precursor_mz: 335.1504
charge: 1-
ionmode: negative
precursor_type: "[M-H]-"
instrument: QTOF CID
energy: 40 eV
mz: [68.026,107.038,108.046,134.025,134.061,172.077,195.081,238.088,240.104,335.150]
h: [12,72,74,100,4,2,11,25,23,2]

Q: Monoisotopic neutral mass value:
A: 336.1586
Q: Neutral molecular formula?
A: C19H20N4O2
Q: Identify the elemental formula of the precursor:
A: C19H19N4O2-
Q: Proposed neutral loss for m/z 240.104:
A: C4H5N3
Q: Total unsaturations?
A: 12
Q: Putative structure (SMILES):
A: O=C(CCc1ccccc1)Nc1cccc(OCCn2cncn2)c1
